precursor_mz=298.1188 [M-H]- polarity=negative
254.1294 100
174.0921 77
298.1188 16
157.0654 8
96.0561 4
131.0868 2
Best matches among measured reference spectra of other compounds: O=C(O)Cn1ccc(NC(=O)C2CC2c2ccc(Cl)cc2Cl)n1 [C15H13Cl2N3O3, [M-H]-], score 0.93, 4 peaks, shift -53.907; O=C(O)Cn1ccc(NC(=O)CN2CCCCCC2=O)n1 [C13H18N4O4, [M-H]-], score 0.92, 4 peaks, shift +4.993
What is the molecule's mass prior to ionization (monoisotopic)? 299.1270
Formulas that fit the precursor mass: C8H21N5O5S (-0.9 ppm), C16H17N3O3 (-3.1 ppm), C8H19ClFN7O2 (-4.0 ppm), C13H24ClF2NS (-8.5 ppm), C10H23FN3O2PS (+9.4 ppm); 31 CHNOPSFCl formulas within 10 ppm
What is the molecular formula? C16H17N3O3
For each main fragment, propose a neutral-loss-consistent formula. 254.1294 C15H16N3O-; 174.0921 C11H12NO-; 157.0654 C11H9O-; 96.0561 C4H6N3-
Name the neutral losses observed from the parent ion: CO2 (carbon dioxide) to 254.1294
Translate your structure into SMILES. Cc1ccccc1C1CC1C(=O)Nc1ccn(CC(=O)O)n1
Which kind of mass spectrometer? Bruker timsTOF Pro 2
CE: 20 eV
Collision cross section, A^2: 176.1
